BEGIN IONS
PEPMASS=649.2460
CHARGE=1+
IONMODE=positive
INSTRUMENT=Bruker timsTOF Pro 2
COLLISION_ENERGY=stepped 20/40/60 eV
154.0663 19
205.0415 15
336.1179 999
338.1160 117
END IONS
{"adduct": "[2M+Na]+", "formula": "C14H23N3OS2", "precursor_ion": "C28H46N6NaO2S4+", "fragments": "336.1179 C14H23N3NaOS2+", "groups": "urea, thioether, thiazole", "name": "3-[3-(methylsulfanyl)cyclopentyl]-1-{[2-(propan-2-yl)-1,3-thiazol-4-yl]methyl}urea", "smiles": "CSC1CCC(NC(=O)NCc2csc(C(C)C)n2)C1"}
